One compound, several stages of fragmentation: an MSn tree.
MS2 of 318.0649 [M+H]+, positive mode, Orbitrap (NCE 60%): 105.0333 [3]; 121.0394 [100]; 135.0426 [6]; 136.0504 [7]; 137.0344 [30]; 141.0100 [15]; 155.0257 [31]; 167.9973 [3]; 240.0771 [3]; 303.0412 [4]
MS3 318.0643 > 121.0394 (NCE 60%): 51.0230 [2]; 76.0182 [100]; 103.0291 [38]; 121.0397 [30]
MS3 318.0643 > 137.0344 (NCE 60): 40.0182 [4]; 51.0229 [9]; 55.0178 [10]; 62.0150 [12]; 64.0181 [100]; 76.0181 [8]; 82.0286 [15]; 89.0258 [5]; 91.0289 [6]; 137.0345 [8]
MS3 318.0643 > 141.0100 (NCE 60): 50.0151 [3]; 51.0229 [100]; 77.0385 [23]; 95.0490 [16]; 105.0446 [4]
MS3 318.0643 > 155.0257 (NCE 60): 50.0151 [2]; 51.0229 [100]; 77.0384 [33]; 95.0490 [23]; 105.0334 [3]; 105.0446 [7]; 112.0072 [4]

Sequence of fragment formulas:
C15H13ClN3O3+ -(C8H7N3O2)-> C7H6ClO+
C15H13ClN3O3+ -(C7H5N3O2)-> C8H8ClO+
Formula: C15H12ClN3O3
Smiles: COc1ccc(Cc2nc(-c3ccc(=O)[nH]c3)no2)cc1Cl
Name: 5-{5-[(3-CHLORO-4-METHOXYPHENYL)METHYL]-1,2,4-OXADIAZOL-3-YL}-1,2-DIHYDROPYRIDIN-2-ONE
